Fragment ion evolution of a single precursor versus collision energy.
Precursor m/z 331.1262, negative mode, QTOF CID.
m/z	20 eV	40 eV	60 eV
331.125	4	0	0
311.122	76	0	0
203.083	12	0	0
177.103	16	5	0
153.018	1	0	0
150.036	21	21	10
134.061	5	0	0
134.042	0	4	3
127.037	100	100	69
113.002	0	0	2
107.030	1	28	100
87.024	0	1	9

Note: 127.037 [C7H5F2-] is the top peak at low CE, replaced by 107.030 [C7H4F-] once the energy is high.
{"adduct": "[M-H]-", "fragments": "311.122 C18H16FN2O2-; 203.083 C11H11N2O2-; 177.103 C10H13N2O-; 150.036 C8H5FNO-; 127.037 C7H5F2-; 107.030 C7H4F-", "formula": "C18H18F2N2O2", "smiles": "Cc1cccc(C(=O)NCCNC(=O)Cc2cc(F)ccc2F)c1", "name": "2-(2,5-difluorophenyl)-N-{2-[(3-methylphenyl)formamido]ethyl}acetamide"}
